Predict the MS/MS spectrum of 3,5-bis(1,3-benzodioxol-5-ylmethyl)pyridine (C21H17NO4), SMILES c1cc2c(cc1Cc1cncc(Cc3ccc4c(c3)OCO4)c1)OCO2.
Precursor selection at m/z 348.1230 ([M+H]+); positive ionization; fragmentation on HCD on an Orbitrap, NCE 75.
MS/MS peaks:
318.1125 17 C20H16NO3+
290.1177 24 C19H16NO2+
168.0806 17 C12H10N+
135.0437 100 C8H7O2+
107.0488 86 C7H7O+
105.0331 24 C7H5O+
79.0539 22 C6H7+
77.0382 18 C6H5+
